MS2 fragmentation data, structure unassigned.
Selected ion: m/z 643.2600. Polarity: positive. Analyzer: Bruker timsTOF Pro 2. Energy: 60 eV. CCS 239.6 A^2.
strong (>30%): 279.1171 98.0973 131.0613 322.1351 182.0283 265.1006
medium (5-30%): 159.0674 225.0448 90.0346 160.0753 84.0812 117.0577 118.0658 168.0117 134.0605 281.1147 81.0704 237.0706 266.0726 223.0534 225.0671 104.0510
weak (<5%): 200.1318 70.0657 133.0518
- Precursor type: [2M+H]+
- Predicted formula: C14H19N5O2S
- Proposed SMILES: C=C(C)CN(CC)S(=O)(=O)c1cccc(-c2nnnn2C)c1
- What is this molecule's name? N-ethyl-3-(1-methyl-1H-1,2,3,4-tetrazol-5-yl)-N-(2-methylprop-2-en-1-yl)benzene-1-sulfonamide
